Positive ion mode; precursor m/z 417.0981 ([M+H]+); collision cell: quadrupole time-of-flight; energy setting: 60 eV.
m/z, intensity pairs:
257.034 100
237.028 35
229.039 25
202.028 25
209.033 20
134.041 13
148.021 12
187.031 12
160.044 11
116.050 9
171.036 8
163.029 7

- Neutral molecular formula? C20H12F4N4O2
- Enter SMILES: c1(NC(=O)c2cnn(-c3ccc(F)cc3)c2C(F)(F)F)ccc(-c2cnco2)cc1
